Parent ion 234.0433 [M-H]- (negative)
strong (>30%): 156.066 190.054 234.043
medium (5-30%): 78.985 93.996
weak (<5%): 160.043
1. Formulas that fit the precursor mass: C5H11F2NO7 (+0.9 ppm), C10H10N3O2P (-2.1 ppm), C8H13NO5S (-3.7 ppm), C6H7F2N5O3 (-4.8 ppm); 8 CHNOPSFCl formulas within 5 ppm
2. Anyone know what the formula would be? C8H13NO5S
3. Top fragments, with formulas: 190.054 C7H12NO3S-, 160.043 C6H10NO2S-, 156.066 C7H10NO3-, 93.996 CH4NO2S-, 78.985 CH3O2S-
4. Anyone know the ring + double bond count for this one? 3
5. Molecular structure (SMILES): CS(=O)(=O)N1CC2COCC2(C(=O)O)C1
6. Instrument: Orbitrap ID-X
7. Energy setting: NCE 20
